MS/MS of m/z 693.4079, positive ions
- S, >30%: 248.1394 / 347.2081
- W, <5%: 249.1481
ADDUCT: [2M+H]+
NEUTRAL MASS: 346.2005
FORMULA: C18H26N4O3
FRAGMENTS: 347.2081 C18H27N4O3+; 248.1394 C13H18N3O2+
NAME: 2-[4-(2-hydroxy-6-methylpyridine-4-carbonyl)piperazin-1-yl]-1-(pyrrolidin-1-yl)propan-1-one
SMILES: Cc1cc(C(=O)N2CCN(C(C)C(=O)N3CCCC3)CC2)cc(O)n1
INSTRUMENT: Bruker timsTOF Pro 2
COLLISION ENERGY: 40 eV
CCS: 269.0
